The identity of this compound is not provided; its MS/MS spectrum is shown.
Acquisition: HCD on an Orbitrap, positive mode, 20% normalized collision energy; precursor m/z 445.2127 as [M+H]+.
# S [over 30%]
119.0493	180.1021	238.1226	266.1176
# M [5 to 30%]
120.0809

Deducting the [M+H]+ adduct from the precursor gives 445.2127 - 1.0073 = 444.2054 Da.
Exam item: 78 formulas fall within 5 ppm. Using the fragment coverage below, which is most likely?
C20H28N8O2S -0.4 ppm, 100%
C14H27F3N8O5 -0.5 ppm, 87%
C27H28N2O4 +1.2 ppm, 100%
C24H29FN2O5 -1.4 ppm, 100%
C17H26F2N8O4 +2.1 ppm, 100%
Rather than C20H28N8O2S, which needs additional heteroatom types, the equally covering C27H28N2O4 is selected (+1.2 ppm, RDBE 15).
Here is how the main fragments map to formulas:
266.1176 C17H16NO2+, loss of C10H13NO2
238.1226 C16H16NO+, loss of C11H13NO3
180.1021 C10H14NO2+, loss of C17H15NO2
120.0809 C8H10N+, loss of C19H19NO4; phenylalanine immonium
119.0493 C8H7O+, loss of C19H22N2O3
Putative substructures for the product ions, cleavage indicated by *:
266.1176 *C(=O)C(Cc1ccccc1)NC(=O)c1ccc(C)cc1
238.1226 *C(Cc1ccccc1)NC(=O)c1ccc(C)cc1
180.1021 *NC(Cc1ccccc1)C(=O)OC
119.0493 *C(=O)c1ccc(C)cc1
Everything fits COC(=O)C(Cc1ccccc1)NC(=O)C(Cc1ccccc1)NC(=O)c1ccc(C)cc1, a C27H28N2O4 molecule.
